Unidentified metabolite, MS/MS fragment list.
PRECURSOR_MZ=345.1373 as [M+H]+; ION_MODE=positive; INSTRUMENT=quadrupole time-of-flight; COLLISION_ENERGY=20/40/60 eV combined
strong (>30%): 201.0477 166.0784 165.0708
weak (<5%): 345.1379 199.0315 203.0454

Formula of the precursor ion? C19H22ClN2O2+. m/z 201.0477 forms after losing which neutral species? C6H12N2O2. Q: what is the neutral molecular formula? C19H21ClN2O2. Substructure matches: carboxylic acid, tertiary amine, benzene ring, piperazine, aryl chloride. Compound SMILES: O=C(O)CN1CCN(C(c2ccccc2)c2ccccc2Cl)CC1.
